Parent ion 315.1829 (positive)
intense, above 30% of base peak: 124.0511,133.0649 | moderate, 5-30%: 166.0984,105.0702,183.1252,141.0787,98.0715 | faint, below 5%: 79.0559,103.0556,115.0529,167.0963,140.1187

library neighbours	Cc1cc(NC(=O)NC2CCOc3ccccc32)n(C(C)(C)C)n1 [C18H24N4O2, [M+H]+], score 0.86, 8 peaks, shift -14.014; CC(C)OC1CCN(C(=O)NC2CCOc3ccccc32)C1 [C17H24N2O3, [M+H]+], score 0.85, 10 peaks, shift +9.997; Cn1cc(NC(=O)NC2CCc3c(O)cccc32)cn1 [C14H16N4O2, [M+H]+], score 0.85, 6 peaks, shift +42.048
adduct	[M+H]+
candidate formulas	C10H22N10S (+2.1 ppm), C17H22N4O2 (+4.3 ppm), C14H23F5N2 (-8.0 ppm); 26 CHNOPSFCl formulas within 10 ppm
formula	C17H22N4O2
fragments	166.0984 C8H12N3O+, 133.0649 C9H9O+, 124.0511 C5H6N3O+
groups	phenol, urea, benzene ring, pyrazole
smiles	Cc1cc(NC(=O)NC2CCc3c(O)cccc32)nn1C(C)C
instrument	Bruker timsTOF Pro 2
collision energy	40 eV
ccs	179.5
